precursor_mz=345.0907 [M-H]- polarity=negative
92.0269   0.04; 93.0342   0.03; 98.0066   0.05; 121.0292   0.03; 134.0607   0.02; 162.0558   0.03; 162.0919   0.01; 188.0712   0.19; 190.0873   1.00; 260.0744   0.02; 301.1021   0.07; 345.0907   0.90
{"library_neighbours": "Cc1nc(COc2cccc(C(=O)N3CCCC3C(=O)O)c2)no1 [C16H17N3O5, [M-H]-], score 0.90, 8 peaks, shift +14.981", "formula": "C17H18N2O4S", "precursor_ion": "C17H17N2O4S-", "rdbe": "10", "smiles": "Cc1nc(COc2cccc(C(=O)N3CCCC3C(=O)O)c2)cs1", "instrument": "Bruker timsTOF Pro 2", "collision_energy": "stepped 20/40/60 eV", "ccs": "181.8"}
